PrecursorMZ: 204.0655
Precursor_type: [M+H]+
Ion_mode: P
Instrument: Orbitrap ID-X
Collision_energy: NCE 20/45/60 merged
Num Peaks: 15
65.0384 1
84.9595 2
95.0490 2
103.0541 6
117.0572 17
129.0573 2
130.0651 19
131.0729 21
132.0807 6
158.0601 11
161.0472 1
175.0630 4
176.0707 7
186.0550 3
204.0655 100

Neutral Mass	203.0582
Precursor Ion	C11H10NO3+
Fragments	176.0707 C10H10NO2+, 158.0601 C10H8NO+, 131.0729 C9H9N+, 130.0651 C9H8N+, 117.0572 C8H7N+
Neutral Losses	CO (carbon monoxide) to 176.0707; CH2O2 (formic acid (or H2O + CO)) to 158.0601
Formula	C11H9NO3
Rdbe	8
Smiles	Cc1nc(-c2ccco2)ccc1C(=O)O
